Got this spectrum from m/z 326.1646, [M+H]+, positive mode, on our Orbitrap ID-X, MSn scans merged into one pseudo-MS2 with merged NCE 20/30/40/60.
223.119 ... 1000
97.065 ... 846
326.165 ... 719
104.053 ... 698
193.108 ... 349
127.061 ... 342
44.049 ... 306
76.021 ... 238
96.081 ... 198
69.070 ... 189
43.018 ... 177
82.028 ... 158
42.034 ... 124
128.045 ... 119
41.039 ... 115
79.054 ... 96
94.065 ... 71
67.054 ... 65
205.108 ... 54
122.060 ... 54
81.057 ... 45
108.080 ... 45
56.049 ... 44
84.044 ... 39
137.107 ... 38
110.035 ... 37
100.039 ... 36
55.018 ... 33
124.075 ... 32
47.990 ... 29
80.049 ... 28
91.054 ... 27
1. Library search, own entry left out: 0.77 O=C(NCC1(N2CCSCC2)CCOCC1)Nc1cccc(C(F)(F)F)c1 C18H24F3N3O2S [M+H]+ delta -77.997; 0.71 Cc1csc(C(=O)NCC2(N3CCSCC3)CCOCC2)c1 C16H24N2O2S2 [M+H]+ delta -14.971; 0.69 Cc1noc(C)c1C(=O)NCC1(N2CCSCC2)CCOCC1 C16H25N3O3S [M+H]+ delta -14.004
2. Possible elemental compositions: C14H23N5O2S (+0.2 ppm), C15H29Cl2NO2 (-0.6 ppm), C11H24FN5O3S (-3.3 ppm), C11H21F2N5O4 (+3.6 ppm), C11H21F6N3O (-4.8 ppm); 16 CHNOPSFCl formulas within 5 ppm
3. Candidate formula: C14H23N5O2S
4. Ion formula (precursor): C14H24N5O2S+
5. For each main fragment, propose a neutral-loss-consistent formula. 223.119 C10H15N4O2+; 104.053 C4H10NS+; 97.065 C6H9O+
6. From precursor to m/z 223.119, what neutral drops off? C4H9NS
